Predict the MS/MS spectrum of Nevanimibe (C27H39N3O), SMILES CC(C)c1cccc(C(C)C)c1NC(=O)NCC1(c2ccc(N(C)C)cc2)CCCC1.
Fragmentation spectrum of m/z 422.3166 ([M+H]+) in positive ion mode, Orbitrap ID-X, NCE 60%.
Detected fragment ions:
134.0962 / 100 <C9H12N+>; 98.0962 / 23 <C6H12N+>; 81.0696 / 15 <C6H9+>;
202.1593 / 8 <C14H20N+>; 122.0962 / 5 <C8H12N+>; 160.1121 / 4 <C11H14N+>
